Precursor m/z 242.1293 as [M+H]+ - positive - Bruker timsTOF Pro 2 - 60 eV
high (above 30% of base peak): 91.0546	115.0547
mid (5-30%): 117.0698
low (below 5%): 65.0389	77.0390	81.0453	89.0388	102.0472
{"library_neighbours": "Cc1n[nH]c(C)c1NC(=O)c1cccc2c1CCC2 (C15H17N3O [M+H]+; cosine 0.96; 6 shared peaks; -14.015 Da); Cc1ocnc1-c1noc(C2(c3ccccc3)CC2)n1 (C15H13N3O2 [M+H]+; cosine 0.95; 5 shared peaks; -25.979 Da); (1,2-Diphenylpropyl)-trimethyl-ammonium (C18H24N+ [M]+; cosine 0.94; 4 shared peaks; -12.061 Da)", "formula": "C14H15N3O", "smiles": "c1ccccc1C1(C(=O)NCc2cc[nH]n2)CC1"}
